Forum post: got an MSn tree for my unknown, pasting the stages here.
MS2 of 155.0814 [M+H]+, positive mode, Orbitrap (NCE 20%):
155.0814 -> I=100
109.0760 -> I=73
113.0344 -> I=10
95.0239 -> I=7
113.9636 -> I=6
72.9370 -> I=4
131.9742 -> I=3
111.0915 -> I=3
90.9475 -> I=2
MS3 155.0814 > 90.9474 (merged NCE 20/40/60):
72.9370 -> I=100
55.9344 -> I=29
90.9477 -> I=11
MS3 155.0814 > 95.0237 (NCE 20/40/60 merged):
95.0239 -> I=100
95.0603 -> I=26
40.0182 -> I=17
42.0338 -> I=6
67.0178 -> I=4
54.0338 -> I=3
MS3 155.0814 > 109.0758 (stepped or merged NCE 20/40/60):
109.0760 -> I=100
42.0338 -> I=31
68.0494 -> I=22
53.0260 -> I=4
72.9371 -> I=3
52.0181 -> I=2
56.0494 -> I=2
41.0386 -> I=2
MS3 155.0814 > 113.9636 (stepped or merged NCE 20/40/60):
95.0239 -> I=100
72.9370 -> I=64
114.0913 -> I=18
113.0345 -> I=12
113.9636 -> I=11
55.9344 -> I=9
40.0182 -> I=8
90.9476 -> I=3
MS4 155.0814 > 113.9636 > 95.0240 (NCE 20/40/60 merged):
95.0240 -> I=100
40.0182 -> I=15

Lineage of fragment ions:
C7H11N2O2+ -(C3H8O)-> C4H3N2O+
C7H11N2O2+ -(CH2O2)-> C6H9N2+
Top-ranked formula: C7H10N2O2. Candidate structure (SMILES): C(=O)(O)Cc1c(C)n[nH]c1C.
